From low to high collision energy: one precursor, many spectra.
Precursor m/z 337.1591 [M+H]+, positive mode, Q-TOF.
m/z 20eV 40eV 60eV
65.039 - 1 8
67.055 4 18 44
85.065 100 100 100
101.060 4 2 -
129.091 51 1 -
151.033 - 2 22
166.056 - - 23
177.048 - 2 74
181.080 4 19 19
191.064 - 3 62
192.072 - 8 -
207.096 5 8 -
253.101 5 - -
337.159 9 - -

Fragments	191.064 C10H11N2S+, 181.080 C9H13N2S+, 177.048 C9H9N2S+, 166.056 C8H10N2S+, 151.033 C7H7N2S+, 129.091 C7H13O2+, 85.065 C5H9O+, 67.055 C5H7+
Formula	C17H24N2O3S
Smiles	CC(OCC1CCCO1)C(=O)Nc1cc(C(C)(C)C)sc1C#N
